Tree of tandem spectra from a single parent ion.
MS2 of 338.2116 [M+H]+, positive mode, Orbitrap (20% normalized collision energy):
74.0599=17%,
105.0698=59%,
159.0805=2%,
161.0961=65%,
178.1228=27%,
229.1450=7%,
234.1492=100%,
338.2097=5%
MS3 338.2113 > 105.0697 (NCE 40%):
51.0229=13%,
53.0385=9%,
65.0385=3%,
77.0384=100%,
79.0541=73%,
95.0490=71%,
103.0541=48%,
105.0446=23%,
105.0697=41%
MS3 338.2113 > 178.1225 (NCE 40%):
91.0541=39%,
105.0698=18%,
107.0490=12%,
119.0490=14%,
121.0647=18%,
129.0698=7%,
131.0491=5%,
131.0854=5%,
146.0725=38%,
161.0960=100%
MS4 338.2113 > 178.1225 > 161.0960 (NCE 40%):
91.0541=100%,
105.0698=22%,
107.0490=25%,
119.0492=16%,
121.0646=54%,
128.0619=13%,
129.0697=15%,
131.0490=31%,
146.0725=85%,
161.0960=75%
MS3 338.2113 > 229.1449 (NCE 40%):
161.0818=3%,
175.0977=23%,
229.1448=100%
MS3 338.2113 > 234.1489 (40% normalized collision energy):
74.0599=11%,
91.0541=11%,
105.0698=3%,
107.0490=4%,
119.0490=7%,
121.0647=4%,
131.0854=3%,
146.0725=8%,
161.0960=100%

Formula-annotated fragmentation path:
C22H28NO2+ -(C14H19NO2)-> C8H9+
C22H28NO2+ -(C11H12O)-> C11H16NO+ -(H3N)-> C11H13O+
C22H28NO2+ -(C7H9O)-> C15H19NO+
C22H28NO2+ -(C8H8)-> C14H20NO2+
Write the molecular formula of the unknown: C22H27NO2
Output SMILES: CCC(=O)N(C1CCc2c(cccc2OC)C1)C(C)c1ccccc1
